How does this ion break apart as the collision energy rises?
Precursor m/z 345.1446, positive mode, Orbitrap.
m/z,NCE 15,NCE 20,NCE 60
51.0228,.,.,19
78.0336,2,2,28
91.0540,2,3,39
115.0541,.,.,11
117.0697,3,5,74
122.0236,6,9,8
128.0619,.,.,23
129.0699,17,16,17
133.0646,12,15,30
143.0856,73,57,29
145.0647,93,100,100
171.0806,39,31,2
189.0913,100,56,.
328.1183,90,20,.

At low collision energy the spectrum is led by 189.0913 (C12H13O2+); at high energy, 145.0647 (C10H9O+) takes over.
adduct	[M+NH4]+
formula	C18H17NO5
smiles	O=C1OC(COc2ccccc2[N+](=O)[O-])CC1Cc1ccccc1
name	3BDO
